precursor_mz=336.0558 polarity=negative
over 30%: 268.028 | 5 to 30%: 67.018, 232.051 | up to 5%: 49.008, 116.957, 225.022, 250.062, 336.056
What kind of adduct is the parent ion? [M-H]-. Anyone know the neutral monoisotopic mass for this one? 337.0618. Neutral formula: C18H12ClN3O2. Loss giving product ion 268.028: C4H4O. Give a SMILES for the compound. O=C(Nc1ccc(Cl)c(-c2nc3ccccc3[nH]2)c1)c1ccco1. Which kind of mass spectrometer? Orbitrap ID-X. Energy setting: 45% (normalized).
